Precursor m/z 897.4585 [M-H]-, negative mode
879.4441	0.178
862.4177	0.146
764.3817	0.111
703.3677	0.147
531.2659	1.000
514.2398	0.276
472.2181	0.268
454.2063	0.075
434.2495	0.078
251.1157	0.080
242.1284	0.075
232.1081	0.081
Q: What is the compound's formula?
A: C41H62N12O11
Q: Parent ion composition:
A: C41H61N12O11-
Q: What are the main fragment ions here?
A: 879.4441 C41H59N12O10-; 862.4177 C41H56N11O10-; 764.3817 C36H50N11O8-; 251.1157 C11H15N4O3-
Q: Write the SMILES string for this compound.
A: CCC(C)C(NC(=O)C(Cc1ccc(O)cc1)NC(=O)C(NC(=O)C(CCCN=C(N)N)NC(=O)C(N)CC(=O)O)C(C)C)C(=O)NC(Cc1cnc[nH]1)C(=O)N1CCCC1C(=O)O
Q: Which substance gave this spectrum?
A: Angiotensin (1-7)
Q: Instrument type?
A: Orbitrap ID-X
Q: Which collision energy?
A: 30% (normalized)
